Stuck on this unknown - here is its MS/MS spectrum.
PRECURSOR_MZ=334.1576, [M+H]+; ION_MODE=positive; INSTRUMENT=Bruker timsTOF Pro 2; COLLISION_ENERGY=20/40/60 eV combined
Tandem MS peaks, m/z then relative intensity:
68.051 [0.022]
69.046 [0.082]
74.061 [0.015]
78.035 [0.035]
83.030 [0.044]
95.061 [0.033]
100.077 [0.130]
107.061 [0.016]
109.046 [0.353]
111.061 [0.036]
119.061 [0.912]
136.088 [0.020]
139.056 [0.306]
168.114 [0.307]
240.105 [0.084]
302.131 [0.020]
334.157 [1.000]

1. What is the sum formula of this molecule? C17H20FN3O3
2. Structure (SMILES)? COc1ccc(F)cc1CC(=O)N1CC(OC)CC1c1ncc[nH]1
